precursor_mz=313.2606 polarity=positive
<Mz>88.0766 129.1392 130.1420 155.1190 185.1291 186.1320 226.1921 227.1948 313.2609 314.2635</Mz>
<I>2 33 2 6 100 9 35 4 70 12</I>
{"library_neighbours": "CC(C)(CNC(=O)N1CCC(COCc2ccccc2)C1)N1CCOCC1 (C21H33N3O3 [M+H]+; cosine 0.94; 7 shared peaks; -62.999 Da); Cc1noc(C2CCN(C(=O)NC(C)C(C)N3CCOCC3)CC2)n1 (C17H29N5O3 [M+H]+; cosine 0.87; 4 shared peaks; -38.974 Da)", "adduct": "[M+H]+", "formula": "C16H32N4O2", "fragments": "226.1921 C12H24N3O+, 185.1291 C9H17N2O2+, 155.1190 C8H15N2O+, 129.1392 C7H17N2+", "smiles": "C1CN(C(C)(C)CNC(=O)N2CCC(CN(C)C)C2)CCO1", "instrument": "Bruker timsTOF Pro 2", "collision_energy": "20 eV", "ccs": "181.3"}
